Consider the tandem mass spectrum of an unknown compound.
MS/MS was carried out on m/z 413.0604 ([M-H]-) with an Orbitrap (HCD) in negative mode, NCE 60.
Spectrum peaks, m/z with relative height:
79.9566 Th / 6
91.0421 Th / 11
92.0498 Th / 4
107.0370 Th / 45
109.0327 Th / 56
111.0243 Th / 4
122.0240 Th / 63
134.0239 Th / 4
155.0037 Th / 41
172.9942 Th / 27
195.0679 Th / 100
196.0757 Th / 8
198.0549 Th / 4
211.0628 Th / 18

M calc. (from [M-H]-): 413.0604 + 1.0073 = 414.0677 Da
Formula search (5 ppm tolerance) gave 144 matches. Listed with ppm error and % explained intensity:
C15H15F5N2O4S +1.0 ppm, 100%
C10H13F3N8O5S -1.2 ppm, 100%
C20H15FN2O5S -2.2 ppm, 100%
Peak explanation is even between C20H15FN2O5S and C15H15F5N2O4S. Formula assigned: C20H15FN2O5S (-2.2 ppm, RDBE 14).
Which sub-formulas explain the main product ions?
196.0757 C13H10NO-, loss of C7H4FNO4S
155.0037 C6H5NO2S-, loss of C14H9FNO3
134.0239 C7H4NO2-, loss of C13H10FNO3S
92.0498 C6H6N-, loss of C14H8FNO5S
91.0421 C6H5N-, loss of C14H9FNO5S
79.9566 O3S-, loss of C20H14FN2O2
Annotation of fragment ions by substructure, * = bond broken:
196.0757 *c1ccc(NC(=O)c2ccccc2*)cc1
Pretty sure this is O=C(O)c1ccccc1C(=O)Nc1ccc(S(=O)(=O)Nc2ccc(F)cc2)cc1 - formula checks out as C20H15FN2O5S.
